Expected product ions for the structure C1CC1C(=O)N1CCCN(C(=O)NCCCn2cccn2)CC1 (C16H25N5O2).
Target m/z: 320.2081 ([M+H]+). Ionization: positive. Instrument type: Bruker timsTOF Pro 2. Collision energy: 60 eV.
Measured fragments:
69.034 | 14% / 69.045 | 6% / 73.076 | 2% / 81.045 | 58% / 84.081 | 9% / 98.061 | 3% / 101.108 | 40% / 109.077 | 100% / 126.092 | 7% / 127.087 | 15% / 152.083 | 7%
